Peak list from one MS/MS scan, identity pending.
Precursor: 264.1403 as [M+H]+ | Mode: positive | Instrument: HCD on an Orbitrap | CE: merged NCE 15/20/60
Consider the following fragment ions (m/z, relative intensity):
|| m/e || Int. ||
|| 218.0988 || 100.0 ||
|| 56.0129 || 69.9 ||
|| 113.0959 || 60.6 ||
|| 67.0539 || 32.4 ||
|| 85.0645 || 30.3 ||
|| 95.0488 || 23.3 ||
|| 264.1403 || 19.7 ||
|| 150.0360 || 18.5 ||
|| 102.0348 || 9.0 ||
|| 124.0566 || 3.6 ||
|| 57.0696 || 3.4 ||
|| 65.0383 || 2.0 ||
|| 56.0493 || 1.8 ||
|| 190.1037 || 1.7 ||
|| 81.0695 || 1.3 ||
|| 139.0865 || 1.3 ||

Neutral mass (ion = [M+H]+): 264.1403 - 1.0073 = 263.1330 Da.
3 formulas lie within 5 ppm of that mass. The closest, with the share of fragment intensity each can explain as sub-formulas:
C8H18FN7S +0.7 ppm, 39%
C12H19F2NO3 -1.1 ppm, 100%
C15H18FNO2 +3.3 ppm, 65%
Since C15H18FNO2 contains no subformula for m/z 150.0360, and C12H19F2NO3 yields C5H6F2NO2+, the latter is preferred.
Fragment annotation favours C12H19F2NO3, with a -1.1 ppm error and RDBE of 3.
Taking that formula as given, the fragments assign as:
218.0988 C10H14F2NO2+, loss of ethanol (C2H6O)
150.0360 C5H6F2NO2+, loss of C7H14O
113.0959 C7H13O+, loss of C5H7F2NO2
95.0488 C6H7O+, loss of C6H13F2NO2
85.0645 C5H9O+, loss of C7H11F2NO2
67.0539 C5H7+, loss of C7H13F2NO3
56.0129 C2H2NO+, loss of C10H18F2O2
Structure: CCOC1(C(=O)N2CC(OC(F)F)C2)CCCC1 (C12H19F2NO3).
